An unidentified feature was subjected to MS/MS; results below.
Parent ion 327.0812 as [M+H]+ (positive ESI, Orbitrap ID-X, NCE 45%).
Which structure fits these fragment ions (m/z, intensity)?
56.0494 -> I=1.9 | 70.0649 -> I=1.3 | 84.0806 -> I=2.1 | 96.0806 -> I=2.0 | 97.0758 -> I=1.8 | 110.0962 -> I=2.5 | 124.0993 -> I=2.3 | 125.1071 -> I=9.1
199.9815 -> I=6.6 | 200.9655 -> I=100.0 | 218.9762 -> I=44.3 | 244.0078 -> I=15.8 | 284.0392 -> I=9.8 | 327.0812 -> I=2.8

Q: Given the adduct [M+H]+, what is the neutral mass? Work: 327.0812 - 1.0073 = 326.0739 Da.
Elemental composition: C13H19BrN4O, -0.9 ppm, RDBE 6.
Peak-by-peak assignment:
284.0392 C11H15BrN3O+, loss of C2H5N
244.0078 C8H11BrN3O+, loss of C5H9N
200.9655 C6H6BrN2O+, loss of C7H14N2
199.9815 C6H7BrN3+, loss of C7H13NO
125.1071 C7H13N2+, loss of C6H7BrN2O
Structure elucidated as Brc1c(C(=O)N2CCN3CCCC3C2)nn(C)c1C; its formula is C13H19BrN4O.
